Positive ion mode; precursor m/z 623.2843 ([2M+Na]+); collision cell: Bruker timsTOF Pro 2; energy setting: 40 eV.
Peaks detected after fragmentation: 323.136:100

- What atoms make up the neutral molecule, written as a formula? C17H20N2O3
- Top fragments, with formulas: 323.136 C17H20N2NaO3+
